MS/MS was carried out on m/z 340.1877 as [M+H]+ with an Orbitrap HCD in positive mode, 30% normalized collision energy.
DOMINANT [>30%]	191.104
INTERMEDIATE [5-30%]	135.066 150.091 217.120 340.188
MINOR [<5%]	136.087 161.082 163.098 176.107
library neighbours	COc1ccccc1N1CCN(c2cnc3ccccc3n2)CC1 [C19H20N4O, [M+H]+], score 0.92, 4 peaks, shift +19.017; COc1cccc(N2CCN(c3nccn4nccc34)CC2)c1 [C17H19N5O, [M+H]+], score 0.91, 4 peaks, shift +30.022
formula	C17H21N7O
fragments	217.120 C10H13N6+, 191.104 C8H11N6+, 150.091 C9H12NO+
smiles	CCn1nnc2c(N3CCN(c4ccccc4OC)CC3)ncnc21
